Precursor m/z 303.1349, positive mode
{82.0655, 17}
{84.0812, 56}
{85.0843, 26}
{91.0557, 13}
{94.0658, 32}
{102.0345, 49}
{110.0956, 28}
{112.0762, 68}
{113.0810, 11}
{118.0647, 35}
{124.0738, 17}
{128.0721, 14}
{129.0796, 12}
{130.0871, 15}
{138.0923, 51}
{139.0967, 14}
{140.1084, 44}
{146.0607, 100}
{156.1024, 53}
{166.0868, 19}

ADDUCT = [M+H]+
NEUTRAL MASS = 302.1267
CANDIDATE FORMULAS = C12H25F2O2PS (-1.6 ppm), C8H20ClFN6O3 (+2.2 ppm), C16H18N2O4 (+3.2 ppm), C11H24FO6P (-6.1 ppm), C16H21ClF2O (+9.0 ppm); 40 CHNOPSFCl formulas within 10 ppm
FORMULA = C16H18N2O4
FRAGMENTS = 156.1024 C8H14NO2+; 146.0607 C9H8NO+; 140.1084 C8H14NO+; 138.0923 C8H12NO+; 118.0647 C8H8N+; 112.0762 C6H10NO+; 102.0345 C7H4N+; 84.0812 C5H10N+
SMILES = N1(C(=O)C(C)Oc2cccc(C#N)c2)CCCC(C(=O)O)C1
INSTRUMENT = Bruker timsTOF Pro 2
COLLISION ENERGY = 40 eV
CCS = 167.1
